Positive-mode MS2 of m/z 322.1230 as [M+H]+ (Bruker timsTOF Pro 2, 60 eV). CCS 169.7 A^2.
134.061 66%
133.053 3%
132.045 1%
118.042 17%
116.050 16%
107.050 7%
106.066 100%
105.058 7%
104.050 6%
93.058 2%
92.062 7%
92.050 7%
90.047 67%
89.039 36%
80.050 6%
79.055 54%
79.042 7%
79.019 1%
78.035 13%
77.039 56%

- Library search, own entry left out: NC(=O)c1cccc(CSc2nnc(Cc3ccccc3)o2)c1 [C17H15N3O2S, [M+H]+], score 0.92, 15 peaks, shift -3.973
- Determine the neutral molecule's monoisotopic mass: 321.1147
- Formula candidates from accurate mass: C15H19N3O3S (+3.1 ppm), C14H21ClFNO4 (+4.4 ppm), C8H19F3N5O3P (-6.3 ppm), C9H22Cl2FN5O2 (+7.1 ppm), C10H17F2N7OS (-8.1 ppm); 52 CHNOPSFCl formulas within 10 ppm
- Which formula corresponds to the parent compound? C15H19N3O3S
- Assign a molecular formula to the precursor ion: C15H20N3O3S+
- Identify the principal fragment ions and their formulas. 134.061 C8H8NO+, 106.066 C7H8N+, 90.047 C7H6+, 79.055 C6H7+, 77.039 C6H5+
- What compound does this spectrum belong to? 3-{[(3-tert-butyl-1,2,4-oxadiazol-5-yl)methanesulfinyl]methyl}benzamide
- Resolved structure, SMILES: CC(C)(C)c1noc(CS(=O)Cc2cccc(C(N)=O)c2)n1
